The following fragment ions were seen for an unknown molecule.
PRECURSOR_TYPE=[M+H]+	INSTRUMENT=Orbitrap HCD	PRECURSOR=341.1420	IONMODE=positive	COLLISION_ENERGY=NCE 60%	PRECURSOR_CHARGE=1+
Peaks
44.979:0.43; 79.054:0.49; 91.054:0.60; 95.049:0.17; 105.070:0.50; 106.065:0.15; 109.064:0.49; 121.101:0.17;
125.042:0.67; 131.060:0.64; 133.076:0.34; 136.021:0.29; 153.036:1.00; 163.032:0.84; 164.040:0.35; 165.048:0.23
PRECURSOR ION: C18H21N4OS+
FRAGMENTS: 109.064 C7H9O+; 105.070 C8H9+; 91.054 C7H7+
FORMULA: C18H20N4OS
RDBE: 11
SMILES: c1(OCCSc2nnnn2-c2ccc(C)cc2)ccc(C)c(C)c1
